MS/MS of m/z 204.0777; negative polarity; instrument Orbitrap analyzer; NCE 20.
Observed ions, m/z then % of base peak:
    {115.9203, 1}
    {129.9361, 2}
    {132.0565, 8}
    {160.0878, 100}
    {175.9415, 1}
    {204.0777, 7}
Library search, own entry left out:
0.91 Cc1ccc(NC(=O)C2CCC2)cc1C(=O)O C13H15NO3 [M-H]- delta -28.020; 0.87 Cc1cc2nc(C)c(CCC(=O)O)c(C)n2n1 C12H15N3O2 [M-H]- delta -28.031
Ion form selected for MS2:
[M-H]-
State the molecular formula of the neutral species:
C10H11N3O2
Characteristic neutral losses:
CO2 (carbon dioxide) to 160.0878
Elucidated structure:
CCn1ncc2cc(C(=O)O)c(C)nc21
